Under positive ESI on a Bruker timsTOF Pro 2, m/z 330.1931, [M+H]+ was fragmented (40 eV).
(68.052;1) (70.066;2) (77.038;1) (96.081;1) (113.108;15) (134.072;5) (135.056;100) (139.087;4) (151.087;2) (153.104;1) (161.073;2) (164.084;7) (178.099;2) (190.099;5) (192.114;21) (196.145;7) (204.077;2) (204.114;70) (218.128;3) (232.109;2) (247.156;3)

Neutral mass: 329.1852
Which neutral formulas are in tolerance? C17H23N5O2 (+2.0 ppm), C17H31NOS2 (+3.4 ppm), C9H27N7O4S (+3.9 ppm), C12H23F4N5O (+5.9 ppm); 26 CHNOPSFCl formulas within 10 ppm
Give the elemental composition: C17H23N5O2
Annotated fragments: 204.114 C11H14N3O+, 192.114 C10H14N3O+, 135.056 C7H7N2O+
Which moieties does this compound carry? amide; tertiary amine; pyrazole; alkyne
Deduced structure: C#CCNC(=O)CN1CCCN(C(=O)c2n[nH]c3c2CCC3)CC1
